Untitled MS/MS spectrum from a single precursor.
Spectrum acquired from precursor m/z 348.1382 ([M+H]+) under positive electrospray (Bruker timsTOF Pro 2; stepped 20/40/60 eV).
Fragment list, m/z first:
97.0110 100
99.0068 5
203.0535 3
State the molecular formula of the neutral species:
C17H21N3O3S
Annotated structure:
CNC(=O)NC(=O)CN(C)Cc1ccc(OCc2cccs2)cc1
